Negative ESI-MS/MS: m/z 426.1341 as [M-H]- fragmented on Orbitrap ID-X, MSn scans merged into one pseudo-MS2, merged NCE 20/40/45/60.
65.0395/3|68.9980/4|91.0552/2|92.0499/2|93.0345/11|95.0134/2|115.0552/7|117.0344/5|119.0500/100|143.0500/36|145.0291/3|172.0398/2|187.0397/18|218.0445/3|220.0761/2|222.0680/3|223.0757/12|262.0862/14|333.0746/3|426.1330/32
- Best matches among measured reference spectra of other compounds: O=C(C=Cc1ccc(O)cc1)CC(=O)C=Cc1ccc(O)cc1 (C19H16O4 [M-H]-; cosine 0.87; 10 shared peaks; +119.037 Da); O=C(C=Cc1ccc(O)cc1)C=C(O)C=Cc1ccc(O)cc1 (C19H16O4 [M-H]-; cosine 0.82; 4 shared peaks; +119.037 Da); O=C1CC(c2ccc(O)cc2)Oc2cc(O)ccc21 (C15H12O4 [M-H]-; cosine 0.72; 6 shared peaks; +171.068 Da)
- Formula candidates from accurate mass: C19H24ClF2N5S (+1.1 ppm), C26H21NO5 (-1.4 ppm), C15H26FN3O8S (-2.5 ppm); 94 CHNOPSFCl formulas within 5 ppm
- Candidate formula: C26H21NO5
- Can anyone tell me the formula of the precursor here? C26H20NO5-
- Assign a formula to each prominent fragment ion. 333.0746 C20H13O5-; 262.0862 C17H12NO2-; 187.0397 C11H7O3-; 143.0500 C10H7O-; 119.0500 C8H7O-; 117.0344 C8H5O-; 115.0552 C9H7-; 93.0345 C6H5O-
- Class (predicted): Phenylpropanoids and polyketides > Diarylheptanoids > Linear diarylheptanoids
- Name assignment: CMC2.24
- Structure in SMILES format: O=C(C=Cc1ccc(O)cc1)C(C(=O)C=Cc1ccc(O)cc1)C(=O)Nc1ccccc1
